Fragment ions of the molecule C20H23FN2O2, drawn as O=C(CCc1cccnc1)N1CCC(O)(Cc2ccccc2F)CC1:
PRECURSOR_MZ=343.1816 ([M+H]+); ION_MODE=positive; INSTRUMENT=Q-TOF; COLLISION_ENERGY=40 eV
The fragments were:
- LOW: 83.0735 [C5H9N+]; 123.0609 [C8H8F+]
- MID: 94.0657; 109.0452 [C7H6F+]; 147.0607 [C10H8F+]; 190.1031 [C12H13FN+]
- HIGH: 106.0656 [C7H8N+]; 134.0603 [C8H8NO+]; 150.0717 [C9H9FN+]; 163.0890; 192.1186 [C12H15FN+]; 325.1717 [C20H22FN2O+]
